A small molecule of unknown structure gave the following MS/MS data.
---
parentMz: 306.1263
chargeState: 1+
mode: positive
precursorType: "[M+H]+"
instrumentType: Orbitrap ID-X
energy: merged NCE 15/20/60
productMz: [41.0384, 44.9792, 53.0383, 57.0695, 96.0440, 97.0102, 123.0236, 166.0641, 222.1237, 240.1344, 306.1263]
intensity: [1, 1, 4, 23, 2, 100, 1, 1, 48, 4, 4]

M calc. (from [M+H]+): 306.1263 - 1.0073 = 305.1190 Da
Mass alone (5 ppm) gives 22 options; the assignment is C15H19N3O2S, error -2.5 ppm, RDBE 8.
Explaining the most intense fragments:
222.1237 C11H16N3O2+, loss of C4H4S
97.0102 C5H5S+, loss of C10H15N3O2
57.0695 C4H9+, loss of C11H11N3O2S; butyl cation
53.0383 C4H5+, loss of C11H15N3O2S
The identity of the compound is CC(C)(C)c1noc(C2CC(=O)N(Cc3cccs3)C2)n1, formula C15H19N3O2S.
